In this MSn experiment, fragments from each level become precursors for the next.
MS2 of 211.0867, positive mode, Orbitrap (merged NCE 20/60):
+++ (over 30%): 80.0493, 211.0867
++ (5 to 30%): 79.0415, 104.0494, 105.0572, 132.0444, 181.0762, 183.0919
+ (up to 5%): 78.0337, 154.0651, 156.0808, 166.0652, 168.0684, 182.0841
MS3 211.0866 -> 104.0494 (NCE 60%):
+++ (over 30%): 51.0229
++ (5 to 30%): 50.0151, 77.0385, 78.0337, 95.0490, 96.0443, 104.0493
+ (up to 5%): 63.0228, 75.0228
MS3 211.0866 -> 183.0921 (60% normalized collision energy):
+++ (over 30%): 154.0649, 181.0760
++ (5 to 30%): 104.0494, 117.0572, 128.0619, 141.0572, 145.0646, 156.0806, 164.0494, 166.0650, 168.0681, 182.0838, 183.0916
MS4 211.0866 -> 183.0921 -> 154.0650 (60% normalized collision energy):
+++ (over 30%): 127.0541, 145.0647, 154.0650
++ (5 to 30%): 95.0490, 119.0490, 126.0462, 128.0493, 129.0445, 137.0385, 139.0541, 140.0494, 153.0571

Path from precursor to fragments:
C13H11N2O+ -(C6H5NO)-> C7H6N+
C13H11N2O+ -(CO)-> C12H11N2+ -(CH3N)-> C11H8N+
Adduct	[M+H]+
Formula	C13H10N2O
Class	Carbonyl compounds
Smiles	O=C(C=Cc1cccnc1)c1ccncc1
